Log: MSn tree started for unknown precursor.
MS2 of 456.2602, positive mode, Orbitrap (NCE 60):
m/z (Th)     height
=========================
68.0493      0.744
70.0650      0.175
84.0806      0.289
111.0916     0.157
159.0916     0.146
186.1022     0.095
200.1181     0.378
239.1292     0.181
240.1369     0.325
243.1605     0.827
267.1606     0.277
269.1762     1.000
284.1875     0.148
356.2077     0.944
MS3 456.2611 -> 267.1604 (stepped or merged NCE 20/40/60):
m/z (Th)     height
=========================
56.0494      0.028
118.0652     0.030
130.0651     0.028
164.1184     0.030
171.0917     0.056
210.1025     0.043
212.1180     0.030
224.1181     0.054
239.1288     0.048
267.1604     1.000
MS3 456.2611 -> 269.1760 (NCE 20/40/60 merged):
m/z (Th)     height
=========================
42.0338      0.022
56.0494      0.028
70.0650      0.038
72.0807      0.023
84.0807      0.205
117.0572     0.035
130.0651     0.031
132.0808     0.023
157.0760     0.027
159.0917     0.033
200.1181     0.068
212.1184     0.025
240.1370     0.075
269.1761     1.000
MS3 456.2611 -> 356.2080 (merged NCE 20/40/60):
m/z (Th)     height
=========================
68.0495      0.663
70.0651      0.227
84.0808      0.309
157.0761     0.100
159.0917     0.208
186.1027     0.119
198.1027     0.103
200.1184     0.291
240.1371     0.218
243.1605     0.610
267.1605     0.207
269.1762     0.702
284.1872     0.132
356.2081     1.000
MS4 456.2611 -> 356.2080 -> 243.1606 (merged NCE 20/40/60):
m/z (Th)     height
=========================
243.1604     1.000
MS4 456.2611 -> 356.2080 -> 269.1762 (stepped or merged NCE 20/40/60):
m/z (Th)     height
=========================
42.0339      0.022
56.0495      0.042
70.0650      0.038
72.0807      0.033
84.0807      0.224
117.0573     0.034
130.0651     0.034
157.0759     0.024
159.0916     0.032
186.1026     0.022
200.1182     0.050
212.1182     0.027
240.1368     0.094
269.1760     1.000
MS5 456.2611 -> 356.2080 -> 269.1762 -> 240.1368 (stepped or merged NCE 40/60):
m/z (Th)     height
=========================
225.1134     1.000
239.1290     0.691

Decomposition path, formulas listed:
C24H34N5O4+ -(C8H15NO4)-> C16H19N4+
C24H34N5O4+ -(C8H13NO4)-> C16H21N4+
C24H34N5O4+ -(C5H8O2)-> C19H26N5O2+ -(C5H7NO2)-> C14H19N4+
C24H34N5O4+ -(C5H8O2)-> C19H26N5O2+ -(C3H5NO2)-> C16H21N4+ -(C2H5)-> C14H16N4+
{"adduct": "[M+H]+", "formula": "C24H33N5O4", "smiles": "Cc1cc(N2CCN(C3CC(C(=O)O)N(C(=O)OC(C)(C)C)C3)CC2)n(-c2ccccc2)n1"}
